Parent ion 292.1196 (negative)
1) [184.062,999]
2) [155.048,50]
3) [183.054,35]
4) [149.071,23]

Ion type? [M-H]-. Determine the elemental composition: C16H15N5O. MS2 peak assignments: 184.062 C9H6N5-, 183.054 C9H5N5-. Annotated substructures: benzene ring. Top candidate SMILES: c1ccc(-c2n[nH]nc2-c2noc(C3CC4(CC4)C3)n2)cc1. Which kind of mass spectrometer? Orbitrap ID-X. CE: NCE 30%.
